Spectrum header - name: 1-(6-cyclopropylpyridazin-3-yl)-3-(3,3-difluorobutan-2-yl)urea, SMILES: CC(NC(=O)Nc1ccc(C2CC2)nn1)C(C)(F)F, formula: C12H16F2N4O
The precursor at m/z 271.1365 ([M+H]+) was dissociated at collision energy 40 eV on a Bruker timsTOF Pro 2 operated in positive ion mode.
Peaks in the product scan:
m/e|relative abundance|Annotation
79.0293|4|C4H3N2+
80.0493|5|
81.0447|4|C4H5N2+
82.0526|4|
92.0497|14|
93.0571|5|
94.0650|5|
109.0761|8|
110.0715|7|
119.0606|17|C7H7N2+
136.0872|100|C7H10N3+
162.0665|16|C8H8N3O+
